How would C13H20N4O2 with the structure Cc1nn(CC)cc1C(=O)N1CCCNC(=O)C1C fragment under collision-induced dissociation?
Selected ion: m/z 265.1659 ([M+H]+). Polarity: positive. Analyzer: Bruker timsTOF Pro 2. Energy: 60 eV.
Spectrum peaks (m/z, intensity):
BEGIN PEAKS
- 82.0293|6 [C4H4NO+]
- 109.0402|100 [C5H5N2O+]
- 137.0717|11 [C7H9N2O+]
END PEAKS
